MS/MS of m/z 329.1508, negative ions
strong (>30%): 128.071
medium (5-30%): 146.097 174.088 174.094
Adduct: [M-H]-
Formula: C18H22N2O4
Groups: carboxylic acid; amide; lactam; benzene ring; pyrrolidine
Smiles: c1cc(C)ccc1N1CCC(C(=O)N2CCC(C)(C(=O)O)C2)C1=O
Instrument: Bruker timsTOF Pro 2
Collision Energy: 40 eV
Ccs: 259.1
